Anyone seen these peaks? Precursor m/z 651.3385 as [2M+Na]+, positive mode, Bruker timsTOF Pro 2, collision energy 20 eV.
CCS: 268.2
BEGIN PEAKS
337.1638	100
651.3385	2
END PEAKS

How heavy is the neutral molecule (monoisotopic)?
314.1743
Proposed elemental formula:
C17H22N4O2
Formula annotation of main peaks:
337.1638 C17H22N4NaO2+
